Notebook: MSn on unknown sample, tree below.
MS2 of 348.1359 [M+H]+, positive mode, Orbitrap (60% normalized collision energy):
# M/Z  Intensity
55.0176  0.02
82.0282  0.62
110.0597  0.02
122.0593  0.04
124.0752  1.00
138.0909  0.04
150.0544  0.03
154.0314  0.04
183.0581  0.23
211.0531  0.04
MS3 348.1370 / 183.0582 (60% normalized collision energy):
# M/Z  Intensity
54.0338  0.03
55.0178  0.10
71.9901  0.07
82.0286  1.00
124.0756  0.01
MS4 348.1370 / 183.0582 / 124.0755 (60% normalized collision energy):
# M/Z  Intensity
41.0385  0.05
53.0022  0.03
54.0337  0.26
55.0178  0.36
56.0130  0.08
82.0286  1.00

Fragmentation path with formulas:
C17H22N3O3S+, minus C9H11NO2 gives C8H11N2OS+, minus CHNS gives C7H10NO+
FORMULA	C17H21N3O3S
SMILES	CCCc1cc(=O)nc(SCC(=O)Nc2ccc(OCC)cc2)[nH]1
